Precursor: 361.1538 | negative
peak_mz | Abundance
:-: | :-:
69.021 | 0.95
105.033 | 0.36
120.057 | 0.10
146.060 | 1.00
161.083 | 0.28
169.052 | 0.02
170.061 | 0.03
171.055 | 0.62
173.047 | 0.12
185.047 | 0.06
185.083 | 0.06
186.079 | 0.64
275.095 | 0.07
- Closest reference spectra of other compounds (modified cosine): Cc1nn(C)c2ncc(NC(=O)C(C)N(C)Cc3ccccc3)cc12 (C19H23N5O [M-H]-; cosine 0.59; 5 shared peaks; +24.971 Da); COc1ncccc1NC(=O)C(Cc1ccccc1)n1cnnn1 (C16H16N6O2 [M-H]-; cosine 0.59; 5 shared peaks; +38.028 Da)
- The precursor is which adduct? [M-H]-
- Possible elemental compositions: C18H18N8O (+2.0 ppm), C11H27FN4O6S (-6.8 ppm), C19H23FN2O4 (-8.6 ppm); 75 CHNOPSFCl formulas within 10 ppm
- Which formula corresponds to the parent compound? C18H18N8O
- What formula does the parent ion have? C18H17N8O-
- Which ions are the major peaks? 186.079 C9H8N5-, 146.060 C9H8NO-, 69.021 CHN4-
- What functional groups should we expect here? amide, benzene ring, pyridine, pyrazole
- Top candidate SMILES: Cc1nn(C)c2ncc(NC(=O)C(Cc3ccccc3)n3cnnn3)cc12
- Instrument: Bruker timsTOF Pro 2
- Which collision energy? 60 eV
- CCS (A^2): 189.9
